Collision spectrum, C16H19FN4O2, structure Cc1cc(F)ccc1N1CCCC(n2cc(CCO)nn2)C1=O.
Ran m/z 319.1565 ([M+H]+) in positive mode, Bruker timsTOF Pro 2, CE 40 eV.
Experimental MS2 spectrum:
96.0565 (37), 109.0449 (61), 114.0675 (34), 120.0802 (43), 124.0560 (28), 125.0641 (103), 136.0560 (232), 138.0718 (272), 148.0568 (31), 150.0706 (47), 151.0439 (34), 163.0802 (54), 164.0863 (29), 176.0873 (52), 178.1025 (999), 179.0751 (46), 188.0874 (40), 192.0825 (121), 193.1144 (32), 206.0979 (763)
